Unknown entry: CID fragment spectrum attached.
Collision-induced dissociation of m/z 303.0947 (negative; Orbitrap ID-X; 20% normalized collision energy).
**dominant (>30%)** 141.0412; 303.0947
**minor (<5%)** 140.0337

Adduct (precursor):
[M-H]-
Neutral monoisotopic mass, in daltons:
304.1019
Annotated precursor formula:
C10H15N4O7-
Which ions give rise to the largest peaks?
141.0412 C4H5N4O2-
Give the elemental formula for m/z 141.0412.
C4H5N4O2-
Neutral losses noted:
C6H10O5 (an anhydrohexose) to 141.0412
Candidate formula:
C10H16N4O7
double_bond_equivalents:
5
Q: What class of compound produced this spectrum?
Organooxygen compounds
Predicted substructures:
alcohol, glycoside, pyrimidine
Substance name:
Vicine
Canonical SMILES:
Nc1nc(=O)c(OC2OC(CO)C(O)C(O)C2O)c(N)[nH]1
